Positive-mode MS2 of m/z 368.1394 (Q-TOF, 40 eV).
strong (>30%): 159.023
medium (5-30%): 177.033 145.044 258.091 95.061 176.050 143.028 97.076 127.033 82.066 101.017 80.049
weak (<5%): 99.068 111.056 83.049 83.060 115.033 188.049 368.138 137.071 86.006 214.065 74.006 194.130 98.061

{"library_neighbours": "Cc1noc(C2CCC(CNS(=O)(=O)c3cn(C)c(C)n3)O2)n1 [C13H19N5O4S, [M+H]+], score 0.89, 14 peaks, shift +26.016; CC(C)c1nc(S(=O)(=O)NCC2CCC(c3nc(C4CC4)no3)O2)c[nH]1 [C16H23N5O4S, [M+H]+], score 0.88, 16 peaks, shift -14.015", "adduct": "[M+H]+", "candidate_formulas": "C15H21N5O4S (+1.9 ppm), C14H24Cl2FN5O (-5.6 ppm), C15H18FN5O5 (+8.0 ppm); 88 CHNOPSFCl formulas within 10 ppm", "formula": "C15H21N5O4S", "precursor_ion": "C15H22N5O4S+", "fragments": "258.091 C10H16N3O3S+; 143.028 C5H7N2OS+; 97.076 C5H9N2+; 95.061 C5H7N2+; 82.066 C5H8N+", "smiles": "Cc1nc(S(=O)(=O)NCC2CCC(c3nc(C4CC4)no3)O2)cn1C"}
